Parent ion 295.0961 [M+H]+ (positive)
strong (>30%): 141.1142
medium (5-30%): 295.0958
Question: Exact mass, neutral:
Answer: 294.0884
Question: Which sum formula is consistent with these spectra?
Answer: C13H15ClN4O2
Question: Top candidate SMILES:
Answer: CC(C)c1nc(NC(=O)c2c(O)cccc2Cl)n(C)n1
Question: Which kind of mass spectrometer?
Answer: Bruker timsTOF Pro 2
Question: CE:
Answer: 20 eV
Question: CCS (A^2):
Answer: 165.6
